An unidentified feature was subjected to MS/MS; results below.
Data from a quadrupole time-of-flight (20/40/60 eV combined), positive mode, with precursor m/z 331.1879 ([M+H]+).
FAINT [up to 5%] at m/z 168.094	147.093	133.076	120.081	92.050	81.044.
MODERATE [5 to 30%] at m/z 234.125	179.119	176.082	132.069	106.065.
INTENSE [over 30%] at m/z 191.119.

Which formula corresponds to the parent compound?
C16H22N6O2
Structure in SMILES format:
CC1CN(c2ccc(CNC(=O)NCc3cc[nH]n3)cn2)CCO1
